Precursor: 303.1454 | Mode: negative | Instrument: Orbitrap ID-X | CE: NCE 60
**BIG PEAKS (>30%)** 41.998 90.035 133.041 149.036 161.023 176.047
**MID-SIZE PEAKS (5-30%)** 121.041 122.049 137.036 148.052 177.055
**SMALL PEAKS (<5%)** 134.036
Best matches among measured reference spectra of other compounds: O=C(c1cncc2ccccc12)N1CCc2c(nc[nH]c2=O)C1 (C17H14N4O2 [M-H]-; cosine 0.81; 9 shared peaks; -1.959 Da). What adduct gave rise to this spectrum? [M-H]-. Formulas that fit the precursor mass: C9H21N8O2P (+0.6 ppm), C15H20N4O3 (-2.8 ppm), C7H22ClFN8O2 (-3.8 ppm); 11 CHNOPSFCl formulas within 5 ppm. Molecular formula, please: C15H20N4O3. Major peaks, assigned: 176.047 C8H6N3O2-, 149.036 C7H5N2O2-, 148.052 C7H6N3O-, 137.036 C6H5N2O2-, 133.041 C7H5N2O-, 121.041 C6H5N2O-, 90.035 C6H4N-, 41.998 CNO-. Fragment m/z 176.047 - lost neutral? C7H13NO. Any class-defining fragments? 41.998 = cyanate. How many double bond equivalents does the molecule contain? 8. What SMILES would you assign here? CC1CCN(C(=O)C(=O)N2CCc3c(nc[nH]c3=O)C2)CC1.
